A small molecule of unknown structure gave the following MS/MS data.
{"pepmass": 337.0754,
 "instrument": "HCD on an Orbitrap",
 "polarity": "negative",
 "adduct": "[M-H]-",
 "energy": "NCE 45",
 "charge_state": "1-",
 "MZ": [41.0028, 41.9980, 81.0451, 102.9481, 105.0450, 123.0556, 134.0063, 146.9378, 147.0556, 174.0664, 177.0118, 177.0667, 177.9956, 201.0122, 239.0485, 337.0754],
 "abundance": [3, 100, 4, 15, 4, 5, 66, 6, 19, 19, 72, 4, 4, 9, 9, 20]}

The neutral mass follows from [M-H]- as 337.0754 + 1.0073 = 338.0827 Da.
With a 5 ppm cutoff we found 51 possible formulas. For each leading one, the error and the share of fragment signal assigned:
C17H14N4O2S -3.2 ppm, 94%
C11H13F3N4O5 -3.3 ppm, 94%
C9H16ClFN8OS -4.0 ppm, 94%
Same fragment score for C17H14N4O2S and C11H13F3N4O5; reported formula C17H14N4O2S (error -3.2 ppm, RDBE 13).
Given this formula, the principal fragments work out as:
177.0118 C8H5N2OS-, loss of C9H8N2O
174.0664 C9H8N3O-, loss of C8H5NOS
147.0556 C8H7N2O-, loss of C9H6N2OS
134.0063 C7H4NS-, loss of C10H9N3O2
105.0450 C6H5N2-, loss of C11H8N2O2S
81.0451 C4H5N2-, loss of C13H8N2O2S
41.9980 CNO-, loss of C16H13N3OS; cyanate
41.0028 C2HO-, loss of C15H12N4OS
Formula C17H14N4O2S - structure Cn1nccc1-c1ccc(CNC(=O)c2ccc3ncsc3c2)o1.
